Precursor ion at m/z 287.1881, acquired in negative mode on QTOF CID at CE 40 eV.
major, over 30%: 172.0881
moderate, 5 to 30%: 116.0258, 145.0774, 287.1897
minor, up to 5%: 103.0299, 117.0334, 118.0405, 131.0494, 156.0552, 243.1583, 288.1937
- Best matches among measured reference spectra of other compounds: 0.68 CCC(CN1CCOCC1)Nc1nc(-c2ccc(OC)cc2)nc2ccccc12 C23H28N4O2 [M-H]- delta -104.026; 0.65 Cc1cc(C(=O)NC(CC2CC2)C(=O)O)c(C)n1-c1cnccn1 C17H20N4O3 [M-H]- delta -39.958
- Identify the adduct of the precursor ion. [M-H]-
- Based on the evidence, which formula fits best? C16H24N4O
- What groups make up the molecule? tertiary amine, nitrile, pyridine, morpholine
- Structure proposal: CC1CN(C(C)(C)CNc2ccc(C#N)cn2)CC(C)O1
